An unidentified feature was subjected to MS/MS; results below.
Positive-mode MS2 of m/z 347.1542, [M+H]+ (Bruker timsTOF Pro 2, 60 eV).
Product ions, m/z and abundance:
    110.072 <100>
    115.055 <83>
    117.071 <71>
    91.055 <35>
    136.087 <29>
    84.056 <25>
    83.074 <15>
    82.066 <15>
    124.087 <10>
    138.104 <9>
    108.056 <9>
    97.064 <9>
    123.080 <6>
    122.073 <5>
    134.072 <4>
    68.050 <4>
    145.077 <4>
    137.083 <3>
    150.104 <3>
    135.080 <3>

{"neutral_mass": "346.1463", "diagnostic_ions": "91.055 = benzyl/tropylium", "formula": "C17H22N4O2S", "groups": "sulfonamide; benzene ring; piperidine", "smiles": "Cn1cnnc1C1CCCN(S(=O)(=O)c2ccc3c(c2)CCC3)C1"}
